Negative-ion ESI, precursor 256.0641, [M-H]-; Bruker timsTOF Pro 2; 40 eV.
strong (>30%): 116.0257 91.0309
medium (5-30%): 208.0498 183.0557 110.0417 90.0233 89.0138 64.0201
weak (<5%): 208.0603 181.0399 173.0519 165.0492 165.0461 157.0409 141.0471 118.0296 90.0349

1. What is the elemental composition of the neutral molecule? C12H8FN5O
2. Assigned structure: O=C(Nc1ccccc1F)c1ccc2nnnn2c1
